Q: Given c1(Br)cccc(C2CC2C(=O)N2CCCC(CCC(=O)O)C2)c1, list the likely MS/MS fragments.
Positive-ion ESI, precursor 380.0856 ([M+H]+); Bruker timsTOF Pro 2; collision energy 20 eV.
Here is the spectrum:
dominant [30-100%]	140.108; 144.058; 222.976; 380.086
intermediate [5-30%]	158.118; 362.075
Collision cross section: 184.6
